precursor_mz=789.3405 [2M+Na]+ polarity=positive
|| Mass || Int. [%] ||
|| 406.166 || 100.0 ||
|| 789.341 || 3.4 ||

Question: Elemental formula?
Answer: C20H22FN5O2
Question: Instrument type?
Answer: Bruker timsTOF Pro 2
Question: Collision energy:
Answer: 20 eV
Question: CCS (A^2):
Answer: 270.0
